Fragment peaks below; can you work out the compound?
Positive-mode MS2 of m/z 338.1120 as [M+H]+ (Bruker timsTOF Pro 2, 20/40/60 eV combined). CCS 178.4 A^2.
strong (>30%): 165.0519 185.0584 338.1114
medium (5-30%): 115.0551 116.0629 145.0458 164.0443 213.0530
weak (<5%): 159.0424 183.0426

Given [M+H]+, one obtains M = 338.1120 - 1.0073 = 337.1047 Da.
At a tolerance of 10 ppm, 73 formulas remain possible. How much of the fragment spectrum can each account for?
C11H12FN9O3 0.0 ppm, 100%
C16H14F3N3O2 +2.7 ppm, 100%
C14H11N9O2 +3.4 ppm, 100%
The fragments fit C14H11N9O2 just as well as C16H14F3N3O2, but the true formula is C16H14F3N3O2 (+2.7 ppm, RDBE 10).
Interpreting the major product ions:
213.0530 C11H8F3O+, loss of C5H7N3O
185.0584 C10H8F3+, loss of C6H7N3O2
183.0426 C10H6F3+, loss of C6H9N3O2
164.0443 C7H6N3O2+, loss of C9H9F3
Candidate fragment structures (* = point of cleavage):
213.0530 *C(=O)C1(c2ccc(C(F)(F)F)cc2)CC1
185.0584 *C1(c2ccc(C(F)(F)F)cc2)CC1
183.0426 *C1(c2ccc(C(F)(F)F)cc2)CC1
What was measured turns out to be Cc1cc(NC(=O)C2(c3ccc(C(F)(F)F)cc3)CC2)nc(=O)[nH]1, i.e. C16H14F3N3O2.
